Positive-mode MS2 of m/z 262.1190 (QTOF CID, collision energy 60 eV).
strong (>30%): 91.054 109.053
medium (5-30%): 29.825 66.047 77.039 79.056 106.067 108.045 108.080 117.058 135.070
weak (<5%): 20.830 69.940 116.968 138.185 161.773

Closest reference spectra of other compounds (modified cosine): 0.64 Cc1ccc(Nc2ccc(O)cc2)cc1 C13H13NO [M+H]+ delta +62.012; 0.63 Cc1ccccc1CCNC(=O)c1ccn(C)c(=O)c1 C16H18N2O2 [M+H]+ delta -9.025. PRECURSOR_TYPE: [M+H]+. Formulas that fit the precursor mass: C13H15N3O3 (+1.5 ppm), C10H16FN3O4 (-2.9 ppm), C11H20NO4P (-4.9 ppm), C8H15F4N3O2 (+6.4 ppm); 15 CHNOPSFCl formulas within 10 ppm. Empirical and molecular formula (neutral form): C13H15N3O3. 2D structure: CC(=O)Nc1ccc(OC(C)c2nc(C)no2)cc1.
